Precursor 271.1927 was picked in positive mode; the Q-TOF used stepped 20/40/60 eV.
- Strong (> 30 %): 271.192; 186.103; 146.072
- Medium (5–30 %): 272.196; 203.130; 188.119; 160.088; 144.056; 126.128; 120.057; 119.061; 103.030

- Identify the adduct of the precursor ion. [M+H]+
- Mass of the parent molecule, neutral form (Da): 270.1844
- Annotated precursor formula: C16H23N4+
- Label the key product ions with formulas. 203.130 C11H15N4+; 188.119 C11H14N3+; 186.103 C11H12N3+; 160.088 C9H10N3+; 146.072 C8H8N3+; 144.056 C8H6N3+; 119.061 C7H7N2+; 103.030 C6H3N2+
- m/z 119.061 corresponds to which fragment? C7H7N2+
- Which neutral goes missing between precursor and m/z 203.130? C5H8
- Molecular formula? C16H22N4
- Number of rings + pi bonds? 8
- Which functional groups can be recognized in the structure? tertiary amine, nitrile, pyridine, piperazine
- Deduced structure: CC1CN(c2ccc(C#N)cn2)CCN1C1CCCC1
